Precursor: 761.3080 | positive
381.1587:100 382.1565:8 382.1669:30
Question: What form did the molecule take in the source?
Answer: [2M+H]+
Question: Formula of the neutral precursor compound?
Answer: C17H24N4O4S
Question: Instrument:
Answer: Bruker timsTOF Pro 2
Question: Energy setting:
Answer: 20 eV
Question: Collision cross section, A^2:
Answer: 278.0
